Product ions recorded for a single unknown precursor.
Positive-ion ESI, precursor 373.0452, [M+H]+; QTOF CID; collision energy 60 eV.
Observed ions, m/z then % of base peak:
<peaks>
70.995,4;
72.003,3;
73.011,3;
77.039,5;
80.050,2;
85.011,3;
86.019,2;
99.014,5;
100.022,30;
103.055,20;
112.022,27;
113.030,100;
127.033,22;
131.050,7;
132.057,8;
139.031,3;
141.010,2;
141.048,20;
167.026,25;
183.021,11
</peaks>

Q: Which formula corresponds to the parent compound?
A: C15H17ClN2O3S2
Q: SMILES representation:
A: Cc1ncsc1CN(C)S(=O)(=O)c1cc(Cl)c2c(c1)CC(C)O2
